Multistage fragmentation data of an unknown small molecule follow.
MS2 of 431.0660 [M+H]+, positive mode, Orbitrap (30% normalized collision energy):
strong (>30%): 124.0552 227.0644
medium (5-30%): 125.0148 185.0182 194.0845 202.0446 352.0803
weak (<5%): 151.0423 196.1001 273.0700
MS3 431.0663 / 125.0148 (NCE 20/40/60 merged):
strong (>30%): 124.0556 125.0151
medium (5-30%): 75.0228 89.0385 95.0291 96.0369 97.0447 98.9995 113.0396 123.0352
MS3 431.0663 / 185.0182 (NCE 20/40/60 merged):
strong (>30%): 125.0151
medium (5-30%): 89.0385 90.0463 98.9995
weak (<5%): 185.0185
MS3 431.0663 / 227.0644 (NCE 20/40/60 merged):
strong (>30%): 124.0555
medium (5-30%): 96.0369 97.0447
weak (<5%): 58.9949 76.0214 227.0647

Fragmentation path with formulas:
C18H21ClFN2O3S2+, minus C11H15ClO2S gives C7H6FN2OS+
C18H21ClFN2O3S2+, minus C8H9ClO2S gives C10H12FN2OS+
Question: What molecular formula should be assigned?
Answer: C18H20ClFN2O3S2
Question: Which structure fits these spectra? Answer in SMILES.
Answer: CS(=O)(=O)N(CC(=O)NCCSCc1cccc(Cl)c1)c1ccc(F)cc1
